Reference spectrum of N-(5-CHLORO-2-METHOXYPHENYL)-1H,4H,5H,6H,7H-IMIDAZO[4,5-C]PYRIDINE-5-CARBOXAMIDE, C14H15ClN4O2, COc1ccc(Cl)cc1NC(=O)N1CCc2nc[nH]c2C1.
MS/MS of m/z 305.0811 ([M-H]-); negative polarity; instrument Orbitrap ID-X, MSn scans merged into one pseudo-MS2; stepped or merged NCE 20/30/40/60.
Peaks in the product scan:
m/z & intensidad \\
41.9983 & 3 \\
80.0379 & 53 \\
93.0457 & 18 \\
106.0411 & 7 \\
107.0489 & 70 \\
122.0723 & 100 \\
140.9985 & 12 \\
156.0217 & 2 \\
305.0820 & 7 \\
